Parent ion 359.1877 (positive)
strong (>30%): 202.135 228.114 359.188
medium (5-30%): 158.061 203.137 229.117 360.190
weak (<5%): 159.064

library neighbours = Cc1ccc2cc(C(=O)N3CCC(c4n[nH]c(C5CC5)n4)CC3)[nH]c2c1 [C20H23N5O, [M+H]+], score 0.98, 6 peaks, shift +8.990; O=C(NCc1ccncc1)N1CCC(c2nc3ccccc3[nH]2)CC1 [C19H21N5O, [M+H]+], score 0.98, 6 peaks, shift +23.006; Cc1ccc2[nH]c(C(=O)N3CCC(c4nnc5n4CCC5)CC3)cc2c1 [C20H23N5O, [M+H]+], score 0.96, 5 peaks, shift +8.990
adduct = [M+H]+
formula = C22H22N4O
fragments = 228.114 C13H14N3O+; 202.135 C12H16N3+; 158.061 C10H8NO+
smiles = Cc1ccc2cc(C(=O)N3CCC(c4nc5ccccc5[nH]4)CC3)[nH]c2c1
instrument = Bruker timsTOF Pro 2
collision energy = 20 eV
ccs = 191.0
